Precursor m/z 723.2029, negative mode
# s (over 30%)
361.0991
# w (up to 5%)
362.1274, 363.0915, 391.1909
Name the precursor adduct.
[2M-H]-
Q: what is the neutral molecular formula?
C16H18N4O4S
MS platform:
Bruker timsTOF Pro 2
Energy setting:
20 eV
Collision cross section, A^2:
288.8
